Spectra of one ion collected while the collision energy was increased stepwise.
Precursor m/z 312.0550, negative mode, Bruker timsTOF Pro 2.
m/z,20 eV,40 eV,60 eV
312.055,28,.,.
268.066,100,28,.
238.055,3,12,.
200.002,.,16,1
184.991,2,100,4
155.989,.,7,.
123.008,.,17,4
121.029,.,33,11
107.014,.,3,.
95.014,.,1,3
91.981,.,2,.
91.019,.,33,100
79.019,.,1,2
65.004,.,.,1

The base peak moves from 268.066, C12H14NO4S-, at the lowest energy to 91.019, C6H3O-, at the highest.
1. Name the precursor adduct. [M-H]-
2. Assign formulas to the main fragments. 268.066 C12H14NO4S-, 238.055 C11H12NO3S-, 200.002 C7H6NO4S-, 184.991 C7H5O4S-, 121.029 C7H5O2-, 91.019 C6H3O-
3. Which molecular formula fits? C13H15NO6S
4. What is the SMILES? CC1CN(S(=O)(=O)c2cccc3c2OCO3)CC1C(=O)O
5. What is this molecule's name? rac-(3R,4R)-1-(1,3-dioxaindane-4-sulfonyl)-4-methylpyrrolidine-3-carboxylic acid
